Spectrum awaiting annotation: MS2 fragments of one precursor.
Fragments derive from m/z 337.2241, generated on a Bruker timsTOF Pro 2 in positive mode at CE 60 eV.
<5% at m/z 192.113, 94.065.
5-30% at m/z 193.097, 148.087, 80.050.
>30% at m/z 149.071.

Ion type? [M+H]+. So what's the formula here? C17H28N4O3. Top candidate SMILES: COCCN1CCN(C(=O)c2nn(C)c3c2CC(C)OC3C)CC1.
